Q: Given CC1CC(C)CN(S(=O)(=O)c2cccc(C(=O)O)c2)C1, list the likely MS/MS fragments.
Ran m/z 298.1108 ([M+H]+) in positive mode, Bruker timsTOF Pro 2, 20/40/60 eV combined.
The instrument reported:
65.039	2	C5H5+
70.065	8	C4H8N+
84.081	4	C5H10N+
97.102	5	C7H13+
98.097	100	C6H12N+
112.113	49	C7H14N+
113.120	34	C7H15N+
121.029	9	C7H5O2+
184.991	6	C7H5O4S+
214.018	11	C8H8NO4S+
298.112	80	C14H20NO4S+
Collision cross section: 165.2
